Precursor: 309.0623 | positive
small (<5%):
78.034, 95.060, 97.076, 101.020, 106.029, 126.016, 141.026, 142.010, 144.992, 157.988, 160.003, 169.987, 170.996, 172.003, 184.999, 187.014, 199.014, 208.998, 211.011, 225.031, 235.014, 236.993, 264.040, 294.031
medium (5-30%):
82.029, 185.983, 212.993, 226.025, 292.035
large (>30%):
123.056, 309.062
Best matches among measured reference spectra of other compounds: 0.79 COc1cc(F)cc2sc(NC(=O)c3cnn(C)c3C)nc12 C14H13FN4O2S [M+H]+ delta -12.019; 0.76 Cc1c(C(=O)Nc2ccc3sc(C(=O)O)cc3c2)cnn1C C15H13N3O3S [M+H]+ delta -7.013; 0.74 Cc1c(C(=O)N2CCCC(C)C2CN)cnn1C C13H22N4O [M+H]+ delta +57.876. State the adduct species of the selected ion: [M+H]+. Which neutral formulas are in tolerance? C13H10F2N4OS (+2.2 ppm), C12H12ClF3N2O2 (+3.5 ppm), C12H15ClF2N2OS (-3.7 ppm); 71 CHNOPSFCl formulas within 10 ppm. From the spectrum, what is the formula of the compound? C13H10F2N4OS. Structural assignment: Cc1c(C(=O)Nc2nc3cc(F)c(F)cc3s2)cnn1C. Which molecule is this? N-(5,6-difluoro-1,3-benzothiazol-2-yl)-1,5-dimethyl-1H-pyrazole-4-carboxamide. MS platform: Bruker timsTOF Pro 2. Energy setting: stepped 20/40/60 eV. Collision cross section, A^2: 170.1.
